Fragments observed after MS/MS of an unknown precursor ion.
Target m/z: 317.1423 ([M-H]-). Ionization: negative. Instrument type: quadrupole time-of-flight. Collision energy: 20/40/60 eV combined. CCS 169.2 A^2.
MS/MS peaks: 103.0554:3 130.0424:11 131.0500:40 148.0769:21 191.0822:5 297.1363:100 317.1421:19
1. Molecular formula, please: C16H19FN4O2
2. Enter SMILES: O=C(NCc1cnn(CCF)c1)NC1CCc2c(O)cccc21
